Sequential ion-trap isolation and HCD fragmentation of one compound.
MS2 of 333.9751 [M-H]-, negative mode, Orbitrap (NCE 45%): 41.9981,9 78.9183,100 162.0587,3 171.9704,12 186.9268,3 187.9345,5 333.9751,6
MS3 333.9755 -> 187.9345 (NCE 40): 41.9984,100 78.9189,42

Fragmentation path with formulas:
C11H13BrNO4S- -(C6H10O2S)-> C5H3BrNO2-
{"formula": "C11H14BrNO4S", "smiles": "O=C(NS(=O)(=O)C1CCCCC1)c1coc(Br)c1"}
